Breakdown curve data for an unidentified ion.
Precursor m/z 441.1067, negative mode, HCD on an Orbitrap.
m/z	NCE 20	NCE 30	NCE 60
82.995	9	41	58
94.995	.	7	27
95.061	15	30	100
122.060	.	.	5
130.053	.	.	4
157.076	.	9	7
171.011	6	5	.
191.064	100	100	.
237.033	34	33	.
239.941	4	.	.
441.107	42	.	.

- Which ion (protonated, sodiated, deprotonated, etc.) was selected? [M-H]-
- Which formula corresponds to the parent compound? C21H22N4O3S2
- Structure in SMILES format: Cc1cc(C)n(C(CNS(=O)(=O)c2ccc(-c3coc(C)n3)cc2)c2cccs2)n1
